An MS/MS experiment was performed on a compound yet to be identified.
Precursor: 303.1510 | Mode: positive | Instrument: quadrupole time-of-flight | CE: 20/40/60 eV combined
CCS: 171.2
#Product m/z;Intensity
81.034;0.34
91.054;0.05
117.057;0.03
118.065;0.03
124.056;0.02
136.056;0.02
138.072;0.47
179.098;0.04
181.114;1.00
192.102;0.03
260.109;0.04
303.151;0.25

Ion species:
[M+H]+
What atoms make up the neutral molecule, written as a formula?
C17H19FN2O2
So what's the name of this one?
1-[4-(2-fluorophenyl)piperazin-1-yl]-3-(furan-2-yl)propan-1-one
Output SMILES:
O=C(CCc1ccco1)N1CCN(c2ccccc2F)CC1
